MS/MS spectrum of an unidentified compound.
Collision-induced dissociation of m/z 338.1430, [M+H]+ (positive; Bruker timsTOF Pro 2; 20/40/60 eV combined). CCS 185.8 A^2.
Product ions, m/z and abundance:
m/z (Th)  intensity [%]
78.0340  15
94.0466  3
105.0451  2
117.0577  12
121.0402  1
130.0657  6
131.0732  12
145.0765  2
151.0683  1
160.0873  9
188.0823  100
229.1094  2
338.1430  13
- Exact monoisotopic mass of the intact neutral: 337.1350
- Identify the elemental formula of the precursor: C15H18F2N5O2+
- For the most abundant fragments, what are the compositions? 188.0823 C10H10N3O+, 160.0873 C9H10N3+, 78.0340 C5H4N+
- Deduce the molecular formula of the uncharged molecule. C15H17F2N5O2
- Hydrogen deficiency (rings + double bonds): 9
- Canonical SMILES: C(C(=O)NCC(F)F)N1CC(C)(c2nnc(-c3ccccn3)o2)C1
